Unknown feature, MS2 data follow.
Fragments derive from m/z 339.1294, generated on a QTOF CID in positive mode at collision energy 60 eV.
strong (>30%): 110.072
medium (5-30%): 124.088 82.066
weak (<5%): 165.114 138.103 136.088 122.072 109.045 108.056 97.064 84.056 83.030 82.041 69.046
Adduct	[M+H]+
Formula	C15H19FN4O2S
Smiles	Cc1cc(F)cc(S(=O)(=O)N2CCC(c3nncn3C)CC2)c1
